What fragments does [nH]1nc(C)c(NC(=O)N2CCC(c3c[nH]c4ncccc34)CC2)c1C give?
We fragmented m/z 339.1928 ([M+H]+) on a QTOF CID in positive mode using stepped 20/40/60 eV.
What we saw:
84.0809 | 16; 119.0607 | 27; 121.0761 | 8; 128.1077 | 13; 131.0605 | 11; 138.0666 | 62; 144.0681 | 7; 147.0921 | 6; 200.0817 | 9; 202.1344 | 100; 228.1137 | 7; 339.1933 | 37
CCS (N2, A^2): 190.3
